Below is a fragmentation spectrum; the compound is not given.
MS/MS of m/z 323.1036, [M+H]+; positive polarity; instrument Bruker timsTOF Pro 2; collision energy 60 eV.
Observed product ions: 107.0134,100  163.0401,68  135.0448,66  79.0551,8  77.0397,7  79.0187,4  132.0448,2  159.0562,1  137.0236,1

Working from [M+H]+: M = 323.1036 - 1.0073 = 322.0963 Da.
Got 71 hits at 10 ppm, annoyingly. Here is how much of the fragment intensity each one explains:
C15H15FN2O5 -0.5 ppm, 100%
C11H14N8O2S +0.9 ppm, 100%
C18H14N2O4 +3.0 ppm, 100%
While C18H14N2O4 and C15H15FN2O5 explain an equal share of the peaks, the assignment goes to C18H14N2O4 (+3.0 ppm, RDBE 13).
What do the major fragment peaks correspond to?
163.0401 C9H7O3+, loss of C9H8N2O
135.0448 C8H7O2+, loss of C10H8N2O2
107.0134 C6H3O2+, loss of C12H12N2O2
79.0551 C6H7+, loss of C12H8N2O4
77.0397 C6H5+, loss of C12H10N2O4; phenyl
Cleaved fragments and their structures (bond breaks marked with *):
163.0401 *C(=O)c1ccc2c(c1)OCCO2
135.0448 *c1ccc2c(c1)OCCO2
79.0551 *c1ccc(*)cc1
77.0397 *c1ccc(*)cc1
The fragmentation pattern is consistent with O=C(Nc1ccc(-c2cnco2)cc1)c1ccc2c(c1)OCCO2, formula C18H14N2O4.
